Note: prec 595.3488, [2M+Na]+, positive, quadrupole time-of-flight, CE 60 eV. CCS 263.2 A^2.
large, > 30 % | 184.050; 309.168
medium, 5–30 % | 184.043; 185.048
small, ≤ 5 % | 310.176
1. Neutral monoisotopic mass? 286.1794
2. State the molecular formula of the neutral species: C16H22N4O
3. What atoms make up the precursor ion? C32H44N8NaO2+
4. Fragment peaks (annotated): 309.168 C16H22N4NaO+; 184.050 C10H6N3O+
5. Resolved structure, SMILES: O=C(Nc1ccc(C2CC2)nn1)N1CC2(CCCCC2)C1
